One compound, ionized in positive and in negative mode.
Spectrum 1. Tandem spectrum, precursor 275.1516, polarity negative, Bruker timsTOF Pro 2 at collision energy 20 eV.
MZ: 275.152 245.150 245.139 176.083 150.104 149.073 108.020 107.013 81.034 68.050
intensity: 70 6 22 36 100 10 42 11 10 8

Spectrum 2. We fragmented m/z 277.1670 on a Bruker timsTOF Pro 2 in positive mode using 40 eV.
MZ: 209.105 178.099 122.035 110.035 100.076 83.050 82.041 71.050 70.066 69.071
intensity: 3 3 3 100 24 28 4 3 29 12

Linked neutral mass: 276.1589 from 275.1516 as [M-H]-; 276.1597 from 277.1670 as [M+H]+
Candidate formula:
C14H20N4O2
Fragment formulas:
from the [M+H]+ precursor, 110.035 C4H4N3O+; 100.076 C5H10NO+; 83.050 C5H7O+; 70.066 C4H8N+; 69.071 C5H9+
Connectivity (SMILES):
CC(C1CC1)n1cc(NC(=O)NC2C3COCC32)cn1
